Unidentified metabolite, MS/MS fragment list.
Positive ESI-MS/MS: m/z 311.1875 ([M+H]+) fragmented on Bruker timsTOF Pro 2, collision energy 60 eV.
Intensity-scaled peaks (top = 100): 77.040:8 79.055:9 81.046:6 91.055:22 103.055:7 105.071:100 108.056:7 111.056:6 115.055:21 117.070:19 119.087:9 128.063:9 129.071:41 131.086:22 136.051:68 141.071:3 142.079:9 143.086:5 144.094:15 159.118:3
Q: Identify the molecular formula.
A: C18H22N4O
Q: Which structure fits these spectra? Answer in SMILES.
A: Cc1ccccc1C1CCN(C(=O)Nc2ccnnc2C)CC1
